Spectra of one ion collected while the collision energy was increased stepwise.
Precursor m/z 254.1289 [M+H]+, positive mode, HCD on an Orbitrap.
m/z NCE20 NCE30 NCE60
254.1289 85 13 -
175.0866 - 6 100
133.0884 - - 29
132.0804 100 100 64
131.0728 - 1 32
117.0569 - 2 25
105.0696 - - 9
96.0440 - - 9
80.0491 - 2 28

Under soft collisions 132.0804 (C9H10N+) leads; under hard collisions 175.0866 (C10H11N2O+) leads.
Neutral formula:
C15H15N3O
SMILES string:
O=C(NCc1ccc(C2CC2)nc1)c1ccccn1
